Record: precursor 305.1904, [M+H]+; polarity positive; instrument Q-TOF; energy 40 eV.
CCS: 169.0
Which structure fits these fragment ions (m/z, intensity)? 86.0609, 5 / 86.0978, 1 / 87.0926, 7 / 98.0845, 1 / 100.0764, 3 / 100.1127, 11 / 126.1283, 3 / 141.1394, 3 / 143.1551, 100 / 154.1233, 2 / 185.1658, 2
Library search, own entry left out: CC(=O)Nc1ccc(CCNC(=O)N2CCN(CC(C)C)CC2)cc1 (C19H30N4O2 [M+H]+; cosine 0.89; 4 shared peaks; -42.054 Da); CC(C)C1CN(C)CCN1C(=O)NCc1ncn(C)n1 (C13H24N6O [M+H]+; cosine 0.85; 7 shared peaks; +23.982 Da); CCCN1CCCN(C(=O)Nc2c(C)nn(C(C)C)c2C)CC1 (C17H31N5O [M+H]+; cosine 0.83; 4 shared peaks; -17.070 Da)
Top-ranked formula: C14H28N2O3S
Give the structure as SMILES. CC(C)C1CN(C)CCN1C(=O)CS(=O)(=O)C(C)(C)C
